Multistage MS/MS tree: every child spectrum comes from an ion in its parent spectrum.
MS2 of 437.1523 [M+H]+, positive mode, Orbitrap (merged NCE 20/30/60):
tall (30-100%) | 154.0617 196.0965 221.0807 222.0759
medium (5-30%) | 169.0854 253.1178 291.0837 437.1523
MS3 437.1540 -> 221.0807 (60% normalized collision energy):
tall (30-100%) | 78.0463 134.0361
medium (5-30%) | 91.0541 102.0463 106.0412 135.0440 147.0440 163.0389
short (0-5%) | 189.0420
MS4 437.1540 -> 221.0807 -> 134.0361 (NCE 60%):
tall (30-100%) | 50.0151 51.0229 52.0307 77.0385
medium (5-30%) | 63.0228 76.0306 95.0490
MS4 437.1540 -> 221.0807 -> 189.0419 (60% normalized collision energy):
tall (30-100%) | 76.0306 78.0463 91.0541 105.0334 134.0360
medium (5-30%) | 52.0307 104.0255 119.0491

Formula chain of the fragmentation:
C18H24F3N2O7+ -(C6H11F3N2O3)-> C12H13O4+ -(C4H7O2)-> C8H6O2+
Question: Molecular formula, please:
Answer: C18H23F3N2O7
Question: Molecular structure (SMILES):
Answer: CCOC(=O)C1C(c2cc(OC)c(OC)c(OC)c2)NC(=O)N(C)C1(O)C(F)(F)F
Question: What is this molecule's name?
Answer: ethyl 6-hydroxy-1-methyl-2-oxo-6-(trifluoromethyl)-4-(3,4,5-trimethoxyphenyl)hexahydro-5-pyrimidinecarboxylate
